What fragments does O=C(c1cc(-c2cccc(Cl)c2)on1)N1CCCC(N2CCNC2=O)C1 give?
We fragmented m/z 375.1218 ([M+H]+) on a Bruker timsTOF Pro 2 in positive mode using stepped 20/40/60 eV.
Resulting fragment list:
medium (5–30 %) at m/z 110.061 [C6H8NO+], 289.074 [C15H14ClN2O2+], 99.056 [C4H7N2O+], 111.000 [C6H4Cl+], 153.103 [C8H13N2O+], 87.056 [C3H7N2O+], 82.065 [C5H8N+], 150.011 [C8H5ClN+], 152.118 [C8H14N3+], 261.080 [C14H14ClN2O+], 235.027 [C11H8ClN2O2+], 84.081 [C5H10N+].
large (> 30 %) at m/z 196.109 [C9H14N3O2+], 375.123 [C18H20ClN4O3+], 138.995, 206.001 [C10H5ClNO2+].
